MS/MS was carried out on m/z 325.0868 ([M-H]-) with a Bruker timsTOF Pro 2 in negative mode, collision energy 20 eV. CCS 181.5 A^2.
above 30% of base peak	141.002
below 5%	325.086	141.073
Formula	C14H18N2O5S
Groups	ester; amide; methoxy; carbamate; piperidine; thiophene
Smiles	COC(=O)c1ccc(C(=O)NC2CCCN(C(=O)OC)C2)s1
